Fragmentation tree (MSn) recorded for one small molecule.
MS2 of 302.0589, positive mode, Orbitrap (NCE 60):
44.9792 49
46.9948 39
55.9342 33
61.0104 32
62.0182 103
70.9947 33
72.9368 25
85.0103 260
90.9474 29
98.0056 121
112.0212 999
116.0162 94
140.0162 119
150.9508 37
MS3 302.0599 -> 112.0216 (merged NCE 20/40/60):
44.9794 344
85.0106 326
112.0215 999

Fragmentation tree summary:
C14H12N3O3S+ -(C9H6N2O3)-> C5H6NS+
- Which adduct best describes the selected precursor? [M+H]+
- Provide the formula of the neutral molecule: C14H11N3O3S
- Structure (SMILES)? s1cnc(CCc2nc(-c3ccc4c(c3)OCO4)no2)c1
